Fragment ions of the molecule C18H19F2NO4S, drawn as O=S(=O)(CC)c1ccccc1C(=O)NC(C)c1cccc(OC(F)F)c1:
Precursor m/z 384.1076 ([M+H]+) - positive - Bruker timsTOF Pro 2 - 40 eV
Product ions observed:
103.0544 : 141 (C8H7+), 121.0651 : 233 (C8H9O+), 123.0609 : 68 (C8H8F+), 131.0492 : 83 (C9H7O+), 168.9962 : 1000, 170.9920 : 58, 171.0621 : 414 (C9H9F2O+), 197.0274 : 331, 199.0247 : 24
Ion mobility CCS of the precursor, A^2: 182.4
